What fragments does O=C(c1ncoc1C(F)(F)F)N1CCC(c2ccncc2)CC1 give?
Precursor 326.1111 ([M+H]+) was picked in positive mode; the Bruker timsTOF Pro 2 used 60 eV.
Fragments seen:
- big peaks [over 30%]: 80.049 [C5H6N+] / 118.066 [C8H8N+] / 120.081 [C8H10N+] / 132.081 / 163.996 [C5HF3NO2+]
- mid-size peaks [5 to 30%]: 113.999 / 117.058 [C8H7N+] / 130.066
